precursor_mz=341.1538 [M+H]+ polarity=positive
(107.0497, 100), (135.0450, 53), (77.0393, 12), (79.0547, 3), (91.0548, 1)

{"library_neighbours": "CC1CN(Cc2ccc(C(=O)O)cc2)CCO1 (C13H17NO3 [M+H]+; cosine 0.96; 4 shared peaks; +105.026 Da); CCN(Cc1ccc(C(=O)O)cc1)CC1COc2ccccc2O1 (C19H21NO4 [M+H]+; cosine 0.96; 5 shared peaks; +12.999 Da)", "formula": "C16H24N2O4S", "fragments": "135.0450 C8H7O2+, 107.0497 C7H7O+, 77.0393 C6H5+", "smiles": "CCCS(=O)(=O)NC1CCN(Cc2ccc(C(=O)O)cc2)CC1", "instrument": "Bruker timsTOF Pro 2", "collision_energy": "60 eV", "ccs": "181.6"}
